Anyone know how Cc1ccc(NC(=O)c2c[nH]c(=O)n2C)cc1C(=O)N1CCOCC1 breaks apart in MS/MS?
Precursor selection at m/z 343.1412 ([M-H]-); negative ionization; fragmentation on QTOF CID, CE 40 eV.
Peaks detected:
97.041:100[C4H5N2O-] 132.045:15[C8H6NO-] 176.035:12 219.113:4[C12H15N2O2-] 343.143:13[C17H19N4O4-]
CCS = 186.4
